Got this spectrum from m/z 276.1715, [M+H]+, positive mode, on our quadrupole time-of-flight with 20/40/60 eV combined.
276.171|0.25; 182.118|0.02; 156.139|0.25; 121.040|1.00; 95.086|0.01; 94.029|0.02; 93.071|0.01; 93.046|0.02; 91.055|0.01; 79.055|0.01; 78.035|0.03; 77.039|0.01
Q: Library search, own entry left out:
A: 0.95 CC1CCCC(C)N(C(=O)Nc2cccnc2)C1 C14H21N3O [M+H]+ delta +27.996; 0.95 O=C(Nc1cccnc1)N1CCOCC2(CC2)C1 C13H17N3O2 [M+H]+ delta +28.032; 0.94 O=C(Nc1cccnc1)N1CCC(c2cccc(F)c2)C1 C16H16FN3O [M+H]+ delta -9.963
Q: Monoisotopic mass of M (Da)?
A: 275.1634
Q: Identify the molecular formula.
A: C15H21N3O2
Q: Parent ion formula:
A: C15H22N3O2+
Q: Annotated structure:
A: O=C(Nc1cccnc1)N1CCCC1C1CCOCC1
